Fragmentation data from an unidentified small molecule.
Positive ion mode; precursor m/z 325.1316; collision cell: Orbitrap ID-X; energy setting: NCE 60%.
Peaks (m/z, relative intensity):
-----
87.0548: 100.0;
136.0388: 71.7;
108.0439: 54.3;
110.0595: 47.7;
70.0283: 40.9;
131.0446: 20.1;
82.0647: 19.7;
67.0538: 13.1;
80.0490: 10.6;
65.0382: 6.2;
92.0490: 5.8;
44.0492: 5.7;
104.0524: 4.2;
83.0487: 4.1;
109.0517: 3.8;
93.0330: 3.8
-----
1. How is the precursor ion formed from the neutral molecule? [M+H]+
2. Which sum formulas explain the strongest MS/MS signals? 136.0388 C7H6NO2+; 110.0595 C6H8NO+; 108.0439 C6H6NO+; 87.0548 C3H7N2O+; 82.0647 C5H8N+; 80.0490 C5H6N+; 70.0283 C3H4NO+; 67.0538 C5H7+
3. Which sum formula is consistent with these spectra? C14H20N4O3S
4. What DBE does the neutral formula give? 7
5. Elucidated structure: O=C1NCCN1C(=O)NCC(c1ccco1)N1CCSCC1
